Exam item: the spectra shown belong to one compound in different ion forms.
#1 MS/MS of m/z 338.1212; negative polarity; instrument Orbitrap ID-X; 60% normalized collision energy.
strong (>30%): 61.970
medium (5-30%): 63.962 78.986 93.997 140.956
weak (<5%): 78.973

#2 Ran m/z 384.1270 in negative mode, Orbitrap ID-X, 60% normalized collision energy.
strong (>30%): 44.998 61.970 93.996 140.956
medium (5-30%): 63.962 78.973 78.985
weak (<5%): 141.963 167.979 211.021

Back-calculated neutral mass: 339.1285 from 338.1212 as [M-H]-; 339.1288 from 384.1270 as [M+HCOO]-.
- Which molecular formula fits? C12H25N3O4S2
- Exercise: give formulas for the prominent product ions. from the [M+HCOO]- precursor, 140.956 CH3NO3S2-; 78.985 CH3O2S-; 63.962 O2S-; 61.970 NOS-
- Propose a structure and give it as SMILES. CCC(C)(C)CNC(=O)N1CCS(=O)(=NS(C)(=O)=O)CC1
